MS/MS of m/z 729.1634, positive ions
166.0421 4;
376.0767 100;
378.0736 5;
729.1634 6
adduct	[2M+Na]+
formula	C15H19N3O3S2
fragments	166.0421 C5H9N3NaS+
groups	sulfonamide, benzene ring
name	2,2-dimethyl-N-[5-(propan-2-yl)-1,3,4-thiadiazol-2-yl]-2,3-dihydro-1-benzofuran-7-sulfonamide
smiles	CC(C)c1nnc(NS(=O)(=O)c2cccc3c2OC(C)(C)C3)s1
instrument	Bruker timsTOF Pro 2
collision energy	stepped 20/40/60 eV
ccs	258.7
